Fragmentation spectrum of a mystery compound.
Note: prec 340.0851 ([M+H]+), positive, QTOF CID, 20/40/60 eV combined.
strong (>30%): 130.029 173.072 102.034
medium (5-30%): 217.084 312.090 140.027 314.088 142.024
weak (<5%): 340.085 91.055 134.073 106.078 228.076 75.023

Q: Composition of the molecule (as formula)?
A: C18H14ClN3O2
Q: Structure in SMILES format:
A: c1cccc(C2C(=O)NCCN2C(=O)c2ccc(C#N)cc2)c1Cl
